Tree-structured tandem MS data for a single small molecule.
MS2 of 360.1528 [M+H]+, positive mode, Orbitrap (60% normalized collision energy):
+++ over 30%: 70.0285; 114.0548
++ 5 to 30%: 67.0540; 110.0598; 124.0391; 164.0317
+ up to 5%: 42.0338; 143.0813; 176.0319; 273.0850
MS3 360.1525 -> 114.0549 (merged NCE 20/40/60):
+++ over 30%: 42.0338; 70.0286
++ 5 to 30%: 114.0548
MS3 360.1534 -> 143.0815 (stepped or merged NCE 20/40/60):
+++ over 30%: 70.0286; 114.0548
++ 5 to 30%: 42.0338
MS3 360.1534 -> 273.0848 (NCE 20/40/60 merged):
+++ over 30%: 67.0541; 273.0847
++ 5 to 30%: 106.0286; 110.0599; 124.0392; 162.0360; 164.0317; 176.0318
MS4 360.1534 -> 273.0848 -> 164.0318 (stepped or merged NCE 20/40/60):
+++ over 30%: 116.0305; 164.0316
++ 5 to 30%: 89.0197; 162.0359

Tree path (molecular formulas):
C16H21F3N3O3+ -(C11H13F3N2O)-> C5H8NO2+
C16H21F3N3O3+ -(C10H10F3NO)-> C6H11N2O2+
C16H21F3N3O3+ -(C4H9NO)-> C12H12F3N2O2+ -(C6H7NO)-> C6H5F3NO+
Neutral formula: C16H20F3N3O3. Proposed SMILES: O=C(N1CCOCC1)N1CCC(COc2cccc(C(F)(F)F)n2)C1.
